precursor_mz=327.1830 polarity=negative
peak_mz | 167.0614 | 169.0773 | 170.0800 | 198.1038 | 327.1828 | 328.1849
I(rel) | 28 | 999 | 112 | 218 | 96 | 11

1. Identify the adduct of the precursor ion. [M-H]-
2. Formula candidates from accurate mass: C9H26FN8O2P (+0.7 ppm), C18H24N4O2 (+1.1 ppm), C10H28N6O4S (+3.1 ppm), C15H30F2O3S (+5.8 ppm), C16H23F3N4 (+8.5 ppm); 31 CHNOPSFCl formulas within 10 ppm
3. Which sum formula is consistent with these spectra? C18H24N4O2
4. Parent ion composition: C18H23N4O2-
5. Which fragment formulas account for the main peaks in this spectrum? 198.1038 C12H12N3-; 169.0773 C11H9N2-
6. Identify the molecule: N-(1-methoxybutan-2-yl)-4-phenyl-1H,4H,5H,6H,7H-imidazo[4,5-c]pyridine-5-carboxamide
7. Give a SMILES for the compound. CCC(COC)NC(=O)N1CCc2[nH]cnc2C1c1ccccc1
8. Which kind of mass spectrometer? Bruker timsTOF Pro 2
9. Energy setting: 20 eV
10. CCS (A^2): 183.2
